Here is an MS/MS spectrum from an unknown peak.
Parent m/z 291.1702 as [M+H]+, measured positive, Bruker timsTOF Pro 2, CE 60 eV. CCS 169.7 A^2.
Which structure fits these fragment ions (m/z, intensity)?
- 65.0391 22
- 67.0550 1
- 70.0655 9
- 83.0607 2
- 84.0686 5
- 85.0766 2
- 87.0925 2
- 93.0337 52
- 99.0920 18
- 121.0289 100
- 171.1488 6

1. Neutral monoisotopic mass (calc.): 290.1630
2. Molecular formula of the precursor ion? C16H23N2O3+
3. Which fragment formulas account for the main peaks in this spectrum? 121.0289 C7H5O2+; 93.0337 C6H5O+; 65.0391 C5H5+
4. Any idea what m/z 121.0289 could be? C7H5O2+
5. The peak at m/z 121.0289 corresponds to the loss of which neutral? C9H18N2O
6. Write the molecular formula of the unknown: C16H22N2O3
7. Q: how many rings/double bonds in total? 7
8. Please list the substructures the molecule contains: amide; phenol; tertiary amine; benzene ring; piperazine
9. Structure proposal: O=C(c1ccccc1O)N1CCN(CC2CCOC2)CC1
10. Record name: 2-{4-[(oxolan-3-yl)methyl]piperazine-1-carbonyl}phenol
